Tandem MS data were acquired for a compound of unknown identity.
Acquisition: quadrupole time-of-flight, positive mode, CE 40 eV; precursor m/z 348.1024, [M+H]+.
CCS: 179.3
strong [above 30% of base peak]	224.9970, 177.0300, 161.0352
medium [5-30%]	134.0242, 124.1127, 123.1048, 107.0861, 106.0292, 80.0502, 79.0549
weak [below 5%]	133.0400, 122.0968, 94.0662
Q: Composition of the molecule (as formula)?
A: C16H17N3O4S
Q: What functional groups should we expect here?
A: sulfonamide; benzene ring; pyrimidine
Q: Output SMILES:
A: [nH]1c(=O)[nH]c(=O)c2cc(S(=O)(=O)N3CC4C5CCC(C5)C43)ccc12
